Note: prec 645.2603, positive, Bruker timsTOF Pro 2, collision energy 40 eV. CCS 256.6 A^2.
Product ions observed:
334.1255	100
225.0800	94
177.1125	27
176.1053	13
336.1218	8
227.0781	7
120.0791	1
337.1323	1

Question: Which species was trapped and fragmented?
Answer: [2M+Na]+
Question: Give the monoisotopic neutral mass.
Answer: 311.1355
Question: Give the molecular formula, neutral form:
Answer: C16H22FNO2S
Question: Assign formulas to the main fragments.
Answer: 176.1053 C9H15NNaO+
Question: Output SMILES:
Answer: CC(C(=O)NC1CCCCC1)S(=O)Cc1cccc(F)c1
